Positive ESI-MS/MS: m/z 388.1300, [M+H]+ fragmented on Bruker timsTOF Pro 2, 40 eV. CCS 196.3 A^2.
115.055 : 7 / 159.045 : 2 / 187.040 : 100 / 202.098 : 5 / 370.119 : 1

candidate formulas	C22H17N3O4 (+2.1 ppm), C8H19F5N7O3P (+5.2 ppm), C11H19F2N5O8 (+6.6 ppm), C13H24F2N3O4PS (+8.8 ppm), C13H27Cl2N5O2S (-9.1 ppm); 128 CHNOPSFCl formulas within 10 ppm
formula	C22H17N3O4
fragments	202.098 C11H12N3O+; 187.040 C11H7O3+; 115.055 C9H7+
groups	amide; benzene ring; pyrimidine
smiles	Cc1cc(=O)[nH]c(-c2cccc(NC(=O)c3c(C)c4ccccc4oc3=O)c2)n1
